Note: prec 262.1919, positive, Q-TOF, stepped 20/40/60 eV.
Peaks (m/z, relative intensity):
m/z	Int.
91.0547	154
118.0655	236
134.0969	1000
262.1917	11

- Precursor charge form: [M+H]+
- State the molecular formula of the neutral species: C15H23N3O
- Interpreted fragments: 134.0969 C9H12N+, 118.0655 C8H8N+, 91.0547 C7H7+
- Proposed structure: CNC(=O)C1CCCN1Cc1ccccc1N(C)C
